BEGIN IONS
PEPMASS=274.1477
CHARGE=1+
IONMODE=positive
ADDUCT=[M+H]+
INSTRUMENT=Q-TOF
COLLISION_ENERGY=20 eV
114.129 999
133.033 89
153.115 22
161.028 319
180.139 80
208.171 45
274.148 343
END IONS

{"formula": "C13H23NO3S", "groups": "amide, sulfone", "smiles": "CC(C)CN(C(=O)CC1CCS(=O)(=O)C1)C1CC1", "name": "N-cyclopropyl-2-(1,1-dioxo-1lambda6-thiolan-3-yl)-N-(2-methylpropyl)acetamide"}
